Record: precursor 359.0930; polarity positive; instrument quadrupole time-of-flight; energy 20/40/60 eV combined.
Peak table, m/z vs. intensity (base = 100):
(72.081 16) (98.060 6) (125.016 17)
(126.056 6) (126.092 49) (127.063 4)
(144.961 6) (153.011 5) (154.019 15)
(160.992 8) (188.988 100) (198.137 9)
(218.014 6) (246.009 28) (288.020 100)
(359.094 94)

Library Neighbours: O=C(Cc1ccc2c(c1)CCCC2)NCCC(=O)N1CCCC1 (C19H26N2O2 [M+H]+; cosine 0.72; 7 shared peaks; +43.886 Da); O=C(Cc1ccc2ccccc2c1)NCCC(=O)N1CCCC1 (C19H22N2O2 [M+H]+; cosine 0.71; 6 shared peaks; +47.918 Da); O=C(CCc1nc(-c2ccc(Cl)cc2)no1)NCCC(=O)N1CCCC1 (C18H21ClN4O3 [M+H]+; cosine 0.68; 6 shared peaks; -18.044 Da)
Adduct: [M+H]+
Formula: C16H20Cl2N2O3
Precursor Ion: C16H21Cl2N2O3+
Smiles: C(C)(Oc1ccc(Cl)cc1Cl)C(=O)NCCC(=O)N1CCCC1
